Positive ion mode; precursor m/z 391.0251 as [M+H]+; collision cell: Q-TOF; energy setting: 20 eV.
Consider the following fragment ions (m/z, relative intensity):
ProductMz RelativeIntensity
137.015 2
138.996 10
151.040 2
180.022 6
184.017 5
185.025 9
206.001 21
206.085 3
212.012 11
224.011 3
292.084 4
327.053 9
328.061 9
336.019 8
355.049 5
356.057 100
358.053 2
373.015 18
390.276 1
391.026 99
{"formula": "C18H12Cl2N2O4", "smiles": "O=C(Nc1cc2c(cc1Cl)OCCO2)c1cc(-c2cccc(Cl)c2)on1"}
